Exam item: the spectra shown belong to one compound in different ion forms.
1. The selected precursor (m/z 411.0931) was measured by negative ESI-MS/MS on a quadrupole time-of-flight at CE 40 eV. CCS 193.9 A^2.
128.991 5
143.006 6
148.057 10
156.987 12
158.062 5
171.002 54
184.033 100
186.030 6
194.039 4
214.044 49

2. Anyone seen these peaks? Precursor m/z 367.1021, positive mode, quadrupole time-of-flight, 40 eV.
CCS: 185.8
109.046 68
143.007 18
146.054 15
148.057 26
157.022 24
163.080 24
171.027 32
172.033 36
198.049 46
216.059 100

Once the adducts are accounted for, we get 366.0949 from 411.0931 as [M+HCOO]-, 366.0948 from 367.1021 as [M+H]+.
FORMULA	C18H17ClF2N2O2
FRAGMENTS	from the [M+H]+ precursor, 216.059 C10H12ClFNO+
SMILES	O=C(NCc1ccc(F)cc1)N1CCOC(c2ccc(F)c(Cl)c2)C1
NAME	2-(3-chloro-4-fluorophenyl)-N-[(4-fluorophenyl)methyl]morpholine-4-carboxamide
